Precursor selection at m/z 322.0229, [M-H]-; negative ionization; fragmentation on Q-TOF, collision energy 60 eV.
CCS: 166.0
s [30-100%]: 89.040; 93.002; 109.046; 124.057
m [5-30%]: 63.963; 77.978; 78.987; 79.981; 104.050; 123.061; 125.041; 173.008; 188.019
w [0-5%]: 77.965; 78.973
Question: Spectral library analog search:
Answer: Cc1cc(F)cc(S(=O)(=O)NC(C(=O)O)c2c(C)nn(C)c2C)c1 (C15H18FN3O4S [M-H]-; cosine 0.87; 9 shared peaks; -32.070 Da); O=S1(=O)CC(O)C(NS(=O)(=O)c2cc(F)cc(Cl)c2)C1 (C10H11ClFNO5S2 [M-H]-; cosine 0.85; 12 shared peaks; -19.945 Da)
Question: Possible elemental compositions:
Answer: C11H14FNO5S2 (+1.3 ppm), C14H11ClFN3OS (+2.0 ppm), C10HF4N9 (+3.3 ppm), C14H6ClN7O (-6.4 ppm), C11H7ClFN7O2 (-9.9 ppm); 83 CHNOPSFCl formulas within 10 ppm
Question: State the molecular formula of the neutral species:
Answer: C11H14FNO5S2
Question: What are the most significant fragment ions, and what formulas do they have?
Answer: 109.046 C7H6F-, 93.002 C2H5O2S-, 89.040 C7H5-
Question: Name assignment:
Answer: rac-3-fluoro-N-[(3R,4R)-4-hydroxy-1,1-dioxo-1lambda6-thiolan-3-yl]-5-methylbenzene-1-sulfonamide
Question: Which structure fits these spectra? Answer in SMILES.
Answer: Cc1cc(F)cc(S(=O)(=O)NC2CS(=O)(=O)CC2O)c1
